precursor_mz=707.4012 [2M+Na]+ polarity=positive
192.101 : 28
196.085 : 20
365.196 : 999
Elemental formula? C19H26N4O2. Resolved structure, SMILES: CN(C(=O)CCCNC(=O)C(C)(C)C)c1cc(-c2ccccc2)[nH]n1. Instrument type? Bruker timsTOF Pro 2. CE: 40 eV. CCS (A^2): 262.4.
